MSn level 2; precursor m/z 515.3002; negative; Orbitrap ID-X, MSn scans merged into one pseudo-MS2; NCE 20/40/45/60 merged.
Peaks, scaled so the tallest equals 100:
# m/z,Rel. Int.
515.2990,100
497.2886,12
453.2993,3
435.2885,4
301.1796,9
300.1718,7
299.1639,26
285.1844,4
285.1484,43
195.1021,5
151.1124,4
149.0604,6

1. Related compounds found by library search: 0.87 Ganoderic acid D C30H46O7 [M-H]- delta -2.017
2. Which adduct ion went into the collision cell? [M-H]-
3. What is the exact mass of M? 516.3087
4. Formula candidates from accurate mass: C32H38F2N4 (+2.0 ppm), C30H44O7 (-2.4 ppm), C34H44O2S (+2.5 ppm), C21H41ClN10O3 (+4.5 ppm), C23H41F5N4O3 (-4.7 ppm); 83 CHNOPSFCl formulas within 5 ppm
5. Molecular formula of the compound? C30H44O7
6. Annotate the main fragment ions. 497.2886 C30H41O6-; 435.2885 C29H39O3-; 301.1796 C19H25O3-; 300.1718 C19H24O3-; 299.1639 C19H23O3-; 285.1484 C18H21O3-; 195.1021 C11H15O3-; 149.0604 C9H9O2-
7. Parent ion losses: H2O (water) to 497.2886
8. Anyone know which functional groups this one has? carboxylic acid; ketone; alcohol; steroid-type tetracycle
9. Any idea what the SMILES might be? CC(CC(=O)CC(C)C1CC(O)C2(C)C3=C(C(=O)CC12C)C1(C)CCC(=O)C(C)(C)C1CC3O)C(=O)O
10. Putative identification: Ganoderic acid A
11. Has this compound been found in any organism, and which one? Ganoderma lucidum, Ganoderma sinense
